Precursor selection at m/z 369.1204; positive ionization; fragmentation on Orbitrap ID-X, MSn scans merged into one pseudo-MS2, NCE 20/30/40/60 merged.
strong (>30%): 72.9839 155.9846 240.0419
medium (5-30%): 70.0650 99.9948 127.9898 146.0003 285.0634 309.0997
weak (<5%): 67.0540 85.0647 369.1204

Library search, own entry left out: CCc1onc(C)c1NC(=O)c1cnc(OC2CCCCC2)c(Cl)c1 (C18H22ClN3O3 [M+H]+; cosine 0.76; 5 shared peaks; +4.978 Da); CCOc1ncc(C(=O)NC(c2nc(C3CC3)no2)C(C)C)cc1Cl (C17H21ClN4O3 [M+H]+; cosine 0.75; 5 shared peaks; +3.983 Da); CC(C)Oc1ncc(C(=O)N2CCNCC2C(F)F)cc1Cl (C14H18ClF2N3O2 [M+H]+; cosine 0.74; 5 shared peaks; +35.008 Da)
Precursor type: [M+H]+
Formula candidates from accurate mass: C17H21ClN2O5 (-2.1 ppm), C8H20ClF3N8OS (+2.7 ppm), C17H27Cl2FOS (-3.4 ppm), C13H22FN2O7P (-4.7 ppm); 58 CHNOPSFCl formulas within 5 ppm
State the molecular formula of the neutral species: C17H21ClN2O5
Interpreted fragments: 309.0997 C15H18ClN2O3+, 240.0419 C11H11ClNO3+, 155.9846 C6H3ClNO2+
Which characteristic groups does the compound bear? ester; amide; methoxy; pyridine; pyrrolidine; aryl chloride
Structural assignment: C1(C(=O)OC)CCCN1C(=O)c1cnc(OC2CCOCC2)c(Cl)c1
